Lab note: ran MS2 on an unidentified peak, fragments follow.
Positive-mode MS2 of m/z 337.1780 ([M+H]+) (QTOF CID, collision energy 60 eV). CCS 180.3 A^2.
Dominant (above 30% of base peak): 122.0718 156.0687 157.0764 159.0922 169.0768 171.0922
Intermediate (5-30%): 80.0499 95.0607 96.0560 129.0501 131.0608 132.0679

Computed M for [M+H]+: 337.1780 - 1.0073 = 336.1707
There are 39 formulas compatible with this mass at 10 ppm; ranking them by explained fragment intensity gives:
C15H21FN6O2 -0.8 ppm, 97%
C16H25N4O2P -2.3 ppm, 97%
C18H20N6O +2.6 ppm, 97%
Candidate C18H20N6O preferred (+2.6 ppm, RDBE 12); candidates such as C15H21FN6O2 achieve the same coverage only with more heteroatom kinds.
Here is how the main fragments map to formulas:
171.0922 C11H11N2+, loss of C7H10N4O
169.0768 C11H9N2+, loss of C7H12N4O
159.0922 C10H11N2+, loss of C8H10N4O
157.0764 C10H9N2+, loss of C8H12N4O
156.0687 C10H8N2+, loss of C8H13N4O
131.0608 C8H7N2+, loss of C10H14N4O
122.0718 C6H8N3+, loss of C12H13N3O
Q: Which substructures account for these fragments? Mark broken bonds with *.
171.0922 *Cn1c(C2CC2)nc2ccccc21
169.0768 *Cn1c(C2CC2)nc2ccccc21
159.0922 *n1c(C2CC2)nc2ccccc21
157.0764 *n1c(C2CC2)nc2ccccc21
Correct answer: O=C(Cn1c(C2CC2)nc2ccccc21)NCCNc1ncccn1 with formula C18H20N6O
